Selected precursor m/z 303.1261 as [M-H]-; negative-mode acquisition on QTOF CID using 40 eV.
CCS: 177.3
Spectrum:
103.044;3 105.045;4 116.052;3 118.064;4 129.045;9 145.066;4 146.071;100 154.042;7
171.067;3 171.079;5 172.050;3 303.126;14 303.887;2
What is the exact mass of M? 304.1324
Can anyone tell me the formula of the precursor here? C18H15N4O-
Identify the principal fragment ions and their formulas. 154.042 C9H4N3-; 146.071 C8H8N3-; 129.045 C8H5N2-; 118.064 C8H8N-
Which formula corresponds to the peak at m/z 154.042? C9H4N3-
Which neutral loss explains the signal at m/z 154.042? C9H11NO
Give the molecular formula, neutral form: C18H16N4O
RDBE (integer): 13
What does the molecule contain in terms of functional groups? amide, benzene ring, pyrazole, pyrimidine, alkyne
In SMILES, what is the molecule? C#Cc1cccc(CNC(=O)c2cnn3c(C)cc(C)nc23)c1
Compound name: N-[(3-ethynylphenyl)methyl]-5,7-dimethylpyrazolo[1,5-a]pyrimidine-3-carboxamide
